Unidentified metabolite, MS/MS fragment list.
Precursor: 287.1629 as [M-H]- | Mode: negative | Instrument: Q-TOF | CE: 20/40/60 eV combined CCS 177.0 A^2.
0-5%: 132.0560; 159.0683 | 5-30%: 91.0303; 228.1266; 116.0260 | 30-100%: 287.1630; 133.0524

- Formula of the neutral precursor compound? C14H20N6O
- Annotated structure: C(=O)(CN1CCC(Nc2ccc(C#N)c(N)n2)CC1)NC
